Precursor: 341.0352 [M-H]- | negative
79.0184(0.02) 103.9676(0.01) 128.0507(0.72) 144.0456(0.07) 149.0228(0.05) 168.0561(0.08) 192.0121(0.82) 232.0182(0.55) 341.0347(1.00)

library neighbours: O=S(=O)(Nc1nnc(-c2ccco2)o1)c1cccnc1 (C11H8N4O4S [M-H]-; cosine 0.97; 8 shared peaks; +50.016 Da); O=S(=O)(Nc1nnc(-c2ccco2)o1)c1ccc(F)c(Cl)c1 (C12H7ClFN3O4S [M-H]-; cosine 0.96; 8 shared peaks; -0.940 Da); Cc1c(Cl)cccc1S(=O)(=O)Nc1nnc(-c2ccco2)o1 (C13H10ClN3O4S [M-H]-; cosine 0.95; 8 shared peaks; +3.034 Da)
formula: C15H10N4O4S
fragments: 192.0121 C9H6NO2S-; 128.0507 C9H6N-
smiles: O=S(=O)(Nc1nnc(-c2ccco2)o1)c1cccc2ncccc12
instrument: Bruker timsTOF Pro 2
collision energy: stepped 20/40/60 eV
ccs: 175.6
